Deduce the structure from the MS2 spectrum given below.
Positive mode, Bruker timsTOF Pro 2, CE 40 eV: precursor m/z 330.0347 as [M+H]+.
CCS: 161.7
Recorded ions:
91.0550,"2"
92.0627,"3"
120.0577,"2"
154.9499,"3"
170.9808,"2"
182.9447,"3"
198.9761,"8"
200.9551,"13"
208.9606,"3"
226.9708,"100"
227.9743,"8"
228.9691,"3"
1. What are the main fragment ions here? 226.9708 C9H8BrO2+, 200.9551 C7H6BrO2+, 198.9761 C8H8BrO+, 92.0627 C7H8+
2. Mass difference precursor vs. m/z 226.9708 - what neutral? C4H9NO2
3. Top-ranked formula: C13H16BrNO4
4. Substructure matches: carboxylic acid, tertiary amine, benzene ring, aryl bromide
5. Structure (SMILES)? CN(CCC(=O)O)Cc1cc2c(cc1Br)OCCO2
